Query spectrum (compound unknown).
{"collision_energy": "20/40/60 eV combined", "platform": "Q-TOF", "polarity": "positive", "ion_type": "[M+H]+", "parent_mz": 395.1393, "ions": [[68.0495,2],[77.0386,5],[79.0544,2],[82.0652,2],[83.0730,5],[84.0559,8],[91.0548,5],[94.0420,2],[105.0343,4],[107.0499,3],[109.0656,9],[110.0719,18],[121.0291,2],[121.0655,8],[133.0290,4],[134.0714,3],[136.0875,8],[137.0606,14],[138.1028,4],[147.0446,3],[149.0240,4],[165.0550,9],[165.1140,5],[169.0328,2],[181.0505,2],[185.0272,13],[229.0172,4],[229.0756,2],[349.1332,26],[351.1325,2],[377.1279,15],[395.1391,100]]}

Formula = C17H22N4O5S
Smiles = c1nnc(C2CCCN(S(=O)(=O)c3ccc(OC)c(CC(=O)O)c3)C2)n1C
